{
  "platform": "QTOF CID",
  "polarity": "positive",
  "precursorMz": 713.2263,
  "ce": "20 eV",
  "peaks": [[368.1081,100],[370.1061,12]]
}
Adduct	[2M+Na]+
Formula	C14H23N3O3S2
